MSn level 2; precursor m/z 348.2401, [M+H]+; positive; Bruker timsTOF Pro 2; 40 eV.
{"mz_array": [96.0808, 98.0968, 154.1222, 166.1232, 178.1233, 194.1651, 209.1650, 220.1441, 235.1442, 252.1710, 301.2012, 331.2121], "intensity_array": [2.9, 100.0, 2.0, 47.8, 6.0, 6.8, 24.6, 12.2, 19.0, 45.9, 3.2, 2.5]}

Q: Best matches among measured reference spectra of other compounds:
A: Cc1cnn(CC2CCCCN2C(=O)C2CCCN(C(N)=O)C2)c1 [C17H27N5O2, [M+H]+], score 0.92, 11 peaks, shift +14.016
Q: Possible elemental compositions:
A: C18H29N5O2 (+2.0 ppm), C16H34N3O3P (-2.8 ppm), C17H34ClN3O2 (-3.3 ppm), C17H33NO6 (+5.9 ppm), C23H29N3 (-9.6 ppm); 14 CHNOPSFCl formulas within 10 ppm
Q: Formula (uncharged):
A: C18H29N5O2
Q: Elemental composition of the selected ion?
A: C18H30N5O2+
Q: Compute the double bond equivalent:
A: 7
Q: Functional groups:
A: amide; urea; piperidine; pyrazole
Q: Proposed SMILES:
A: c1(C)cc(C)n(CC2CCCCN2C(=O)C2CCCN(C(N)=O)C2)n1
